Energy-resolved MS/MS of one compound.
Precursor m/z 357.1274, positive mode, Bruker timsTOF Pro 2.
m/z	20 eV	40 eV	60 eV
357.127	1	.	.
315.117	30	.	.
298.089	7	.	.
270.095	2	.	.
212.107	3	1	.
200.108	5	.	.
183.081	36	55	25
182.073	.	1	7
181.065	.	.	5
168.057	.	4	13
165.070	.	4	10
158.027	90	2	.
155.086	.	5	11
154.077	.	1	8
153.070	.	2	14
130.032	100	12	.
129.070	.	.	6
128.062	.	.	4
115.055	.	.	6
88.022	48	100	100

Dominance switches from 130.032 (C5H8NOS+) to 88.022 (C3H6NS+) across the collision energy range.
ADDUCT: [M+H]+
FRAGMENTS: 315.117 C17H19N2O2S+, 183.081 C13H11O+, 168.057 C12H8O+, 158.027 C6H8NO2S+, 155.086 C12H11+, 153.070 C12H9+, 130.032 C5H8NOS+, 88.022 C3H6NS+
FORMULA: C19H20N2O3S
SMILES: CC(=O)N1CSCC1C(=O)NCc1cccc(Oc2ccccc2)c1
